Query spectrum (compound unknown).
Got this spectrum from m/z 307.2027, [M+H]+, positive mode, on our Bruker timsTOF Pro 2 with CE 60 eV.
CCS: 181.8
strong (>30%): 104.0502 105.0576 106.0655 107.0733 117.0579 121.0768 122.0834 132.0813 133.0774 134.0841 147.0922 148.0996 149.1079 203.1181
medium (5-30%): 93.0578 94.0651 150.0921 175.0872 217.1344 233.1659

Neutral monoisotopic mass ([M+H]+): 307.2027 - 1.0073 = 306.1954 Da
10 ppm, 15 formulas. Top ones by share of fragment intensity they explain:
C17H26N2O3 +3.5 ppm, 96%
C15H23FN6 -4.6 ppm, 96%
C12H24F2N6O -8.3 ppm, 51%
C10H23FN8O2 +8.6 ppm, 54%
Fragment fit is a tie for C17H26N2O3 and C15H23FN6. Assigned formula C17H26N2O3 (+3.5 ppm, RDBE 6).
Reading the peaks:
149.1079 C9H13N2+, loss of C8H14O3
147.0922 C9H11N2+, loss of C8H16O3
133.0774 C8H9N2+, loss of C9H18O3
121.0768 C7H9N2+, loss of C10H18O3
117.0579 C8H7N+, loss of C9H20NO3
107.0733 C7H9N+, loss of C10H18NO3
106.0655 C7H8N+, loss of C10H19NO3
105.0576 C7H7N+, loss of C10H20NO3
104.0502 C7H6N+, loss of C10H21NO3
Observed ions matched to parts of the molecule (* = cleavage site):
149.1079 *Nc1cc(NC(*)C)ccc1C
147.0922 *Nc1cc(NC(*)C)ccc1C
121.0768 *Nc1ccc(C)c(N*)c1
The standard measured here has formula C17H26N2O3 and structure CCOC(=O)C(C)Nc1ccc(C)c(NC(=O)C(C)(C)C)c1.
